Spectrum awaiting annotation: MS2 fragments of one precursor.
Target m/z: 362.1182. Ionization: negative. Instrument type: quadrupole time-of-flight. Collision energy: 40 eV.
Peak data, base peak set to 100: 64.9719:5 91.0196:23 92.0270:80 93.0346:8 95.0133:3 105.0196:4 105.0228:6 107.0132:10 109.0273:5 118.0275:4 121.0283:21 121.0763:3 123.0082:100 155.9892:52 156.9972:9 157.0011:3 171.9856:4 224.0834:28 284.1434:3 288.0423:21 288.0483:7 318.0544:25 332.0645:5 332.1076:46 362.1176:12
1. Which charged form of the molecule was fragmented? [M-H]-
2. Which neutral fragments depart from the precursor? CH2O (formaldehyde) to 332.1076
3. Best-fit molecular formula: C17H21N3O4S
4. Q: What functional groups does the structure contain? aniline nitrogen, sulfonamide, benzene ring, pyridine
5. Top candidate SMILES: CCN(CC)c1ccc(CNS(=O)(=O)c2cccc3c2OCO3)cn1
